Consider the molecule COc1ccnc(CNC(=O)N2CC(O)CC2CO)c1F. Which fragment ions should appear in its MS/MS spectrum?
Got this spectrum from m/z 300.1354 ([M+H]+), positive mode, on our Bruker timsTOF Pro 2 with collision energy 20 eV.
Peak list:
> 30 %: 118.0869,183.0570
5–30 %: 140.0510,300.1358
≤ 5 %: 157.0777
